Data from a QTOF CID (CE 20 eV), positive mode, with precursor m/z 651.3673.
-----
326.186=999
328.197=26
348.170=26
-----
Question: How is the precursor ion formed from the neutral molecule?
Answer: [2M+H]+
Question: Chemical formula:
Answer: C19H23N3O2
Question: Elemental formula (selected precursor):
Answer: C38H47N6O4+
Question: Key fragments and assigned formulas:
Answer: 326.186 C19H24N3O2+
